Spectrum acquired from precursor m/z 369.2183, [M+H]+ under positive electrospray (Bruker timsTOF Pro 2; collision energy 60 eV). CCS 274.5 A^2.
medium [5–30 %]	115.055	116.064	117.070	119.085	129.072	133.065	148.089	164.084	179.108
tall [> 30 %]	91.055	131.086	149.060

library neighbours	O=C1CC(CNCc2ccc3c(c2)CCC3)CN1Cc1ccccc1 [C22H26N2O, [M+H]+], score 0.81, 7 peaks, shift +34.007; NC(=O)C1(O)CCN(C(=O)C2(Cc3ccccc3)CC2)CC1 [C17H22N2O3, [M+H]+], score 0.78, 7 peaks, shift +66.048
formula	C22H28N2O3
diagnostic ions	91.055 = benzyl/tropylium
name	N-[1-(3,4-dimethoxy-2-methylphenyl)ethyl]-2,3,4,5-tetrahydro-1H-3-benzazepine-3-carboxamide
smiles	COc1ccc(C(C)NC(=O)N2CCc3ccccc3CC2)c(C)c1OC
